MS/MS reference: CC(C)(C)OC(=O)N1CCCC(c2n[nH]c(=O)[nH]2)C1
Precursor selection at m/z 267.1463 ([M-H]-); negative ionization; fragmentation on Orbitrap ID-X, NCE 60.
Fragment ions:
INTENSE [above 30% of base peak]: 167.093
MODERATE [5-30%]: 41.998 [CNO-], 98.035 [C3H4N3O-]
FAINT [below 5%]: 56.050 [C3H6N-]
